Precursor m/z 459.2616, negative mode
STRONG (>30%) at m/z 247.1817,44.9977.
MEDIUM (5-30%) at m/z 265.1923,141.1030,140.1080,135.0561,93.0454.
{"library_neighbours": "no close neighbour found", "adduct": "[M+HCOO]-", "formula": "C23H34N4O3", "fragments": "265.1923 C15H25N2O2-; 247.1817 C15H23N2O-; 141.1030 C7H13N2O-; 140.1080 C8H14NO-; 135.0561 C7H7N2O-; 93.0454 C5H5N2-", "smiles": "CC(=O)Nc1ccc(CNC(=O)C2CCC(NC(=O)CC3CCCCC3)CC2)cn1", "instrument": "Orbitrap ID-X", "collision_energy": "60% (normalized)"}
